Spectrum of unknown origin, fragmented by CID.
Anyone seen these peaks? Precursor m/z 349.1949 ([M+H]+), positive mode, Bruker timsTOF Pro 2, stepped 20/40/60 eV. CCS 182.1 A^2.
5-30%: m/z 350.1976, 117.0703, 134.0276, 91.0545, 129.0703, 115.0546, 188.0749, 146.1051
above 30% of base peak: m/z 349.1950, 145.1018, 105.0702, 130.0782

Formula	C19H28N2O2S
Smiles	C1C(NC2CCN(S(=O)(=O)C3CC3)CC2)CC1c1ccccc1C
